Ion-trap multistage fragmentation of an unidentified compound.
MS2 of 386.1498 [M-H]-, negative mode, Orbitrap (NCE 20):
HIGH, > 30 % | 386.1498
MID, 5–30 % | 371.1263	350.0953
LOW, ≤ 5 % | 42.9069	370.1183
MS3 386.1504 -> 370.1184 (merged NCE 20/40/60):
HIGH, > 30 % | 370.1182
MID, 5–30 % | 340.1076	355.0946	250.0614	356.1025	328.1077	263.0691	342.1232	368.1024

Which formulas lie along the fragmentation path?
C23H20N3O3- -(CH4)-> C22H16N3O3-
Neutral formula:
C23H21N3O3
Annotated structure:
COc1cc2ncnc(Nc3ccc(Oc4ccccc4)cc3C)c2cc1OC
Name:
APS-2-79
